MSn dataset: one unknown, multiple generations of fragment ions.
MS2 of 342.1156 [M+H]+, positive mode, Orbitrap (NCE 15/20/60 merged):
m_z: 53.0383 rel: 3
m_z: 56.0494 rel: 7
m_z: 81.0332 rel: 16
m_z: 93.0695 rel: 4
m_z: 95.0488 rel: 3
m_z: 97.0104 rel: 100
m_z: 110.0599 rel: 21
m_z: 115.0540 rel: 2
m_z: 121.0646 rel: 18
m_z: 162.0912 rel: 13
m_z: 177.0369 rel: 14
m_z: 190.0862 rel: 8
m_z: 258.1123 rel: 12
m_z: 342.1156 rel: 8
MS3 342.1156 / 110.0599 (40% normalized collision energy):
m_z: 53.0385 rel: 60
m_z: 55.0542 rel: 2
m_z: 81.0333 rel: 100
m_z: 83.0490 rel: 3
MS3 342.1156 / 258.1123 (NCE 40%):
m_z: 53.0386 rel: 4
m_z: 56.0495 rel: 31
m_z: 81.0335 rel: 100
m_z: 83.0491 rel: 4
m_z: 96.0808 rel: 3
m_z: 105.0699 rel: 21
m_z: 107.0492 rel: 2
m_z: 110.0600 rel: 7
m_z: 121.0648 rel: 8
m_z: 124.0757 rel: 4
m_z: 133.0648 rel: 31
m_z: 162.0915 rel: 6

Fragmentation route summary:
C19H20NO3S+, minus C13H12O2S gives C6H8NO+
C19H20NO3S+, minus C4H4S gives C15H16NO3+
Question: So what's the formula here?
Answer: C19H19NO3S
Question: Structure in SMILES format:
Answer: CC(Oc1ccccc1)C(=O)N(Cc1ccoc1)Cc1cccs1
